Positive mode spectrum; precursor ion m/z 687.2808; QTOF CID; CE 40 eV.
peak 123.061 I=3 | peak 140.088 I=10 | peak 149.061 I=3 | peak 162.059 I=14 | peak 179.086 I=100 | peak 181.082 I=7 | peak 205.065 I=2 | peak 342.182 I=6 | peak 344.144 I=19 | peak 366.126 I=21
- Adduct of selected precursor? [2M+H]+
- Provide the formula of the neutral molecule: C15H22FN3O3S
- List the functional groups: sulfonamide, urea, benzene ring, piperidine, aryl fluoride
- Proposed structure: CS(=O)(=O)N1CCCC(NC(=O)NCCc2ccc(F)cc2)C1
